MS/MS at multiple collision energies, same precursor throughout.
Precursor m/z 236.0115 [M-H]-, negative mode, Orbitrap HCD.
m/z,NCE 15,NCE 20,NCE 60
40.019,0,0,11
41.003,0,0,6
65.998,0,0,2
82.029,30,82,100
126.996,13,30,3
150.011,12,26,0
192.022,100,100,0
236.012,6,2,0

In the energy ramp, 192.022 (C10H7ClNO-) starts as the base peak and 82.029 (C4H4NO-) ends as it.
Question: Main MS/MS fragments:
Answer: 192.022 C10H7ClNO-, 150.011 C8H5ClN-, 82.029 C4H4NO-
Question: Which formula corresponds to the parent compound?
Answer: C11H8ClNO3
Question: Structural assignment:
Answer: O=C(O)c1c(-c2ccccc2Cl)noc1C
